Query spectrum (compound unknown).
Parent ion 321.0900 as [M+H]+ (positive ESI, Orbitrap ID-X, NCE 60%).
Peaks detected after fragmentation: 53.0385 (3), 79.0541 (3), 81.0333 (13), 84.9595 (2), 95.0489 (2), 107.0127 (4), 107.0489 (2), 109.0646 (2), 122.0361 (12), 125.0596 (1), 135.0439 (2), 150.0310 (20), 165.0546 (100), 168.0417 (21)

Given [M+H]+, one obtains M = 321.0900 - 1.0073 = 320.0827 Da.
Mass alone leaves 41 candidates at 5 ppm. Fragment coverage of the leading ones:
C15H16N2O4S -1.1 ppm, 99%
C17H17ClO4 +3.7 ppm, 99%
C16H17O5P +4.3 ppm, 99%
Fragment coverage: C15H16N2O4S equals C17H17ClO4. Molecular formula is C15H16N2O4S (-1.1 ppm, RDBE 9).
Can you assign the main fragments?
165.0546 C9H9O3+, loss of C6H8N2OS
150.0310 C8H6O3+, loss of C7H11N2OS
122.0361 C7H6O2+, loss of C8H11N2O2S
81.0333 C5H5O+, loss of C10H12N2O3S
79.0541 C6H7+, loss of C9H10N2O4S
Compound: COc1cccc(OC)c1C(=O)NC(=S)NCc1ccco1; Formula: C15H16N2O4S
